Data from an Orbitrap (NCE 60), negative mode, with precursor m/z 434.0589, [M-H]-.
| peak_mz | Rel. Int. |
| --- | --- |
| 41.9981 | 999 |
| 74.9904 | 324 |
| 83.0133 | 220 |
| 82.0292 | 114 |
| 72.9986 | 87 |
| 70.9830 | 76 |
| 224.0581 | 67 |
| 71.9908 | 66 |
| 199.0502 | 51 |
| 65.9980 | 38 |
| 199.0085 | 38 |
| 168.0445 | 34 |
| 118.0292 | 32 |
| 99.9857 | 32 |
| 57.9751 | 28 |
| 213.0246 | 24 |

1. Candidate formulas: C19H15ClF5NO3 (+0.3 ppm), C19H18ClN3O5S (+1.4 ppm), C11H13F4N5O9 (+2.8 ppm); 153 CHNOPSFCl formulas within 5 ppm
2. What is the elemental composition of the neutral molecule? C19H18ClN3O5S
3. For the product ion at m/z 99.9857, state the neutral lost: C16H15ClN2O4
4. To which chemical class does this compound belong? Organic acids and derivatives > Carboxylic acids and derivatives > Amino acids, peptides, and analogues
5. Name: cloxacillin
6. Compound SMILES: Cc1onc(-c2ccccc2Cl)c1C(=O)NC1C(=O)N2C1SC(C)(C)C2C(=O)O
